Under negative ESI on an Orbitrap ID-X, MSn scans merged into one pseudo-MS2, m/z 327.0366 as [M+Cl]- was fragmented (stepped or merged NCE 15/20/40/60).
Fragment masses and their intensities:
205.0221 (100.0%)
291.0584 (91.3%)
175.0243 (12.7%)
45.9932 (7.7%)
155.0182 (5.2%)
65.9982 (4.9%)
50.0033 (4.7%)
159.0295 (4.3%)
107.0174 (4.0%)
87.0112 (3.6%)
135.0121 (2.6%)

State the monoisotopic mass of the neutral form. 292.0671. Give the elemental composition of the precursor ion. C11H11ClF3N2O4-. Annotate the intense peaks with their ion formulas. 291.0584 C11H10F3N2O4-, 65.9982 C3NO-, 45.9932 NO2-. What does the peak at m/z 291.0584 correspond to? C11H10F3N2O4-. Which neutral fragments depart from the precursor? ClH (hydrogen chloride) to 291.0584. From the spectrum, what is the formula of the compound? C11H11F3N2O4. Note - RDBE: 6. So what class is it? Benzene and substituted derivatives / Trifluoromethylbenzenes. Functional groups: amide; alcohol; nitro; benzene ring; trifluoromethyl. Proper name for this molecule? Hydroxyflutamide. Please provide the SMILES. CC(C)(O)C(=O)Nc1ccc([N+](=O)[O-])c(C(F)(F)F)c1.
